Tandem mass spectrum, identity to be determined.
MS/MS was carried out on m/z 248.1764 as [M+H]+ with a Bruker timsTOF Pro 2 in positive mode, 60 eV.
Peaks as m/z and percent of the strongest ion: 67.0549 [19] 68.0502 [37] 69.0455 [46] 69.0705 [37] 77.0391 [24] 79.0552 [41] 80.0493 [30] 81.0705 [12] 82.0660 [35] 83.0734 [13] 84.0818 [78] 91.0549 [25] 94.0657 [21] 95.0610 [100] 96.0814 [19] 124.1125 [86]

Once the [M+H]+ adduct is accounted for, M = 248.1764 - 1.0073 = 247.1691 Da.
5 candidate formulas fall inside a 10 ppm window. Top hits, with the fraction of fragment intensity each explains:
C14H21N3O +2.7 ppm, 100%
C12H26NO2P -4.0 ppm, 70%
C7H18FN9 +8.9 ppm, 78%
For C14H21N3O, m/z 124.1125 corresponds to C8H14N+; C7H18FN9 offers no such fragment.
Highest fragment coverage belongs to C14H21N3O, which deviates by +2.7 ppm and has RDBE 6.
Identify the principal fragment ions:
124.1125 C8H14N+, loss of C6H8N2O
95.0610 C5H7N2+, loss of C9H15NO
84.0818 C5H10N+, loss of C9H12N2O
79.0552 C6H7+, loss of C8H15N3O
69.0705 C5H9+, loss of C9H13N3O
69.0455 C3H5N2+, loss of C11H17NO
68.0502 C4H6N+, loss of C10H16N2O
Cleaved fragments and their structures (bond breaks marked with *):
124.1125 *N(C1CCCC1)C1CC1
95.0610 *C(C)n1ccnc1
84.0818 *N(*)C1CCCC1
69.0705 *C1CCCC1
Identification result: N-cyclopentyl-N-cyclopropyl-2-(1H-imidazol-1-yl)propanamide (C14H21N3O) with SMILES CC(C(=O)N(C1CCCC1)C1CC1)n1ccnc1.
